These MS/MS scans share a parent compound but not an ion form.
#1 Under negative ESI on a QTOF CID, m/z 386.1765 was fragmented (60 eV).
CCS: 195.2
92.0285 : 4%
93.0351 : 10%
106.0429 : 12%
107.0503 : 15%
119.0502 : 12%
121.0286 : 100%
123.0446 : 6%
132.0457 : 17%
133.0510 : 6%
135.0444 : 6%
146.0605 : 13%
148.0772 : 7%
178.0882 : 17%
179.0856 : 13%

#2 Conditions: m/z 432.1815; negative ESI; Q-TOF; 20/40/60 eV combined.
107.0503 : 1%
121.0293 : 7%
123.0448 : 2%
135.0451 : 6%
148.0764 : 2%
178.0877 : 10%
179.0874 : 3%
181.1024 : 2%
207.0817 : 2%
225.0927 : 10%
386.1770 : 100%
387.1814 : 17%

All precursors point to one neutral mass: 387.1838 from 386.1765 as [M-H]-, 387.1833 from 432.1815 as [M+HCOO]-.
- Assigned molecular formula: C25H25NO3
- Assign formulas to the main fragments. from the [M+HCOO]- precursor, 386.1770 C25H24NO3-, 178.0877 C10H12NO2-, 135.0451 C8H7O2-, 121.0293 C7H5O2-
- Proposed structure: c1ccccc1C(CC(=O)N1CCOC(c2cccc(O)c2)C1)c1ccccc1
